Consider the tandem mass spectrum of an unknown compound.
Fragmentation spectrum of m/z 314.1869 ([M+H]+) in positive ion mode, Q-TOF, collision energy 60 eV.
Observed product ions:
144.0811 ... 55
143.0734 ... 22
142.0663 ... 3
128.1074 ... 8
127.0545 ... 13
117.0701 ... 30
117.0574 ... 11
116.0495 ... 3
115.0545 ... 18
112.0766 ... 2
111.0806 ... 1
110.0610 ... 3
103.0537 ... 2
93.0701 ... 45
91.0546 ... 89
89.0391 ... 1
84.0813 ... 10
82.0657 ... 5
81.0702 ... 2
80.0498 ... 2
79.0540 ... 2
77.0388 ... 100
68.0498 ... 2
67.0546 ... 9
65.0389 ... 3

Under [M+H]+, neutral M equals 314.1869 - 1.0073 = 313.1796 Da.
For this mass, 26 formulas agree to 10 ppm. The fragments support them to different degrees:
C11H23N9S -0.3 ppm, 92%
C18H23N3O2 +1.9 ppm, 98%
C11H20FN9O +6.8 ppm, 95%
C13H21F2N7 -9.7 ppm, 92%
In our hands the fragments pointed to C18H23N3O2: +1.9 ppm, RDBE 9.
With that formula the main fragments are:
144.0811 C10H10N+, loss of C8H14N2O2
143.0734 C10H9N+, loss of C8H15N2O2
127.0545 C10H7+, loss of C8H17N3O2
117.0574 C8H7N+, loss of C10H17N2O2
115.0545 C9H7+, loss of C9H17N3O2
93.0701 C7H9+, loss of C11H15N3O2
91.0546 C7H7+, loss of C11H17N3O2; benzyl/tropylium
84.0813 C5H10N+, loss of C13H14N2O2; tetrahydropyridinium (piperidine type)
77.0388 C6H5+, loss of C12H19N3O2; phenyl
Assign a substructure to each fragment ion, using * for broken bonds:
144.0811 *CCc1ccc2[nH]ccc2c1
143.0734 *CCc1ccc2[nH]ccc2c1
117.0574 *c1ccc2[nH]ccc2c1
The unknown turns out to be 3-hydroxy-N-[2-(1H-indol-5-yl)ethyl]-8-azabicyclo[3.2.1]octane-8-carboxamide; its formula is C18H23N3O2 and its SMILES is C12CCC(CC(O)C1)N2C(=O)NCCc1ccc2[nH]ccc2c1.
